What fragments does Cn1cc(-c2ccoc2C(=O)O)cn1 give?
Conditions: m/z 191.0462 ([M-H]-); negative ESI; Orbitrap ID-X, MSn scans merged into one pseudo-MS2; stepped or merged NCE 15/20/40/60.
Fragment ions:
(41.0029 0.18);(44.9979 0.16) = CHO2-;(50.0034 0.19) = C3N-;(79.0062 0.05);(105.0218 1.00);(106.0169 0.04);(117.0344 0.28);(120.0453 0.99);(121.0404 0.02);(147.0560 0.86) = C8H7N2O-;(191.0457 0.11) = C9H7N2O3-
